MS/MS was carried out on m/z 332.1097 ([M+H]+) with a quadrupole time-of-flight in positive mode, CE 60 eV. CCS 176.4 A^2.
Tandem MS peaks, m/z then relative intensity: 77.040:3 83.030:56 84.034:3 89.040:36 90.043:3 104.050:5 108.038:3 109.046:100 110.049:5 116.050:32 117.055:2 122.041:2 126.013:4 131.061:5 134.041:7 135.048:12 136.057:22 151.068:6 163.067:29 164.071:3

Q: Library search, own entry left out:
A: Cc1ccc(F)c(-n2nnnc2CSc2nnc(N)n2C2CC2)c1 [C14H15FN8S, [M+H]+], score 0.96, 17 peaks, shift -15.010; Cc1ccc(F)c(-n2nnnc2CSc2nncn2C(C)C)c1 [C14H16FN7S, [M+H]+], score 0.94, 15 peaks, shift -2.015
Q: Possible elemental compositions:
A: C13H18F5NOS (-1.5 ppm), C14H14FN7S (+2.7 ppm), C8H19ClFN7O2S (+9.3 ppm); 64 CHNOPSFCl formulas within 10 ppm
Q: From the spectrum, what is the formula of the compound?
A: C14H14FN7S
Q: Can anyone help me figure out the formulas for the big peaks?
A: 126.013 C4H4N3S+; 109.046 C7H6F+; 89.040 C7H5+
Q: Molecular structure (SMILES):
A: n1nnn(-c2cc(C)ccc2F)c1CSc1nncn1C1CC1
Q: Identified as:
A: 5-{[(4-cyclopropyl-4H-1,2,4-triazol-3-yl)sulfanyl]methyl}-1-(2-fluoro-5-methylphenyl)-1H-1,2,3,4-tetrazole
